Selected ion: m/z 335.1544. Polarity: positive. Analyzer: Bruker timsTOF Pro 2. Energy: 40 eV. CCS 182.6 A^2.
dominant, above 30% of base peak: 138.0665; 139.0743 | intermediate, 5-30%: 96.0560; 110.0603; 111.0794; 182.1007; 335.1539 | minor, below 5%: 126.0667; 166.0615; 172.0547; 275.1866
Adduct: [M+H]+
Formula: C16H22N4O2S
Smiles: CCCC1CCc2c(sc(=O)n2Cc2nnc3n2CCOC3)C1
